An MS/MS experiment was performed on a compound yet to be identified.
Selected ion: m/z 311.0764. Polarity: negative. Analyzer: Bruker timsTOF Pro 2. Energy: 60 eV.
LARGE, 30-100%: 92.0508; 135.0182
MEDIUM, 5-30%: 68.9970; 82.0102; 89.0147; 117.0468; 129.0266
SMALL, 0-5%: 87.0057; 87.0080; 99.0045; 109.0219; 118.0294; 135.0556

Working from [M-H]-: M = 311.0764 + 1.0073 = 312.0837 Da.
Formula: C13H11F3N4O2, +0.9 ppm, RDBE 9 (one of 62 candidates at 10 ppm).
Assign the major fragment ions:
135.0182 C4H2F3N2-, loss of C9H8N2O2
129.0266 C5H3F2N2-, loss of C8H7FN2O2
92.0508 C6H6N-, loss of C7H4F3N3O2
89.0147 C5HN2-, loss of C8H9F3N2O2
68.9970 CF3-, loss of C12H10N4O2
Structural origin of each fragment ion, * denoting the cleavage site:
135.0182 *n1ccc(C(F)(F)F)n1
92.0508 *Nc1ccc(*)cc1
68.9970 *C(F)(F)F
Output: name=4-{2-[3-(trifluoromethyl)-1H-pyrazol-1-yl]acetamido}benzamide; formula=C13H11F3N4O2; smiles=c1(C(N)=O)ccc(NC(=O)Cn2ccc(C(F)(F)F)n2)cc1
